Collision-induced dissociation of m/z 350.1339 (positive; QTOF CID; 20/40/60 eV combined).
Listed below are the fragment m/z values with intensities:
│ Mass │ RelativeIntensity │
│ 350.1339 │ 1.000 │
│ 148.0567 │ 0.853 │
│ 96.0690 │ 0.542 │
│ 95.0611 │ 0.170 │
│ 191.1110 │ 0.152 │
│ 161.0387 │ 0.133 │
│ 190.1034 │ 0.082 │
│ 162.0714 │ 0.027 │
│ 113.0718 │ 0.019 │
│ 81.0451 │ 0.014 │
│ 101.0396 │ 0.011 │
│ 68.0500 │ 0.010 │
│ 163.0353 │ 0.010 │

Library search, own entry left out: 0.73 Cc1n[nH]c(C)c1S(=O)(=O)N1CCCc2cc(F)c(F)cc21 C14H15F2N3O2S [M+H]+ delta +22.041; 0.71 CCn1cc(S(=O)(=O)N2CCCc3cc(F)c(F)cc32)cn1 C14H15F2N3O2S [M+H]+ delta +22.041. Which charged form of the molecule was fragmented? [M+H]+. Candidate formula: C17H20FN3O2S. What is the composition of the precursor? C17H21FN3O2S+. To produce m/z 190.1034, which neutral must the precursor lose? C5H8N2O2S. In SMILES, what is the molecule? Cc1c(S(=O)(=O)N2CC3(CCCC3)c3c(F)cccc32)cnn1C.
